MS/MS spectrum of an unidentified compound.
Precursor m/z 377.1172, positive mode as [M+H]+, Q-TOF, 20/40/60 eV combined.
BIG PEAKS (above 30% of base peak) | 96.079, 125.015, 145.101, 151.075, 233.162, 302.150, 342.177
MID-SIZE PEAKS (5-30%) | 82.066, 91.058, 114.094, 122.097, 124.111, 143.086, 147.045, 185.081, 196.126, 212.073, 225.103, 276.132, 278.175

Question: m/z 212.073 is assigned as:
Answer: C10H14NO2S+
Question: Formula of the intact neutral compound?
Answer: C18H20N2O5S
Question: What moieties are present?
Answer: lactam; sulfonamide; benzene ring; morpholine; furan
Question: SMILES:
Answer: Cc1ccc(C2COCCN2S(=O)(=O)c2ccc3c(c2)C(=O)NCC3)o1
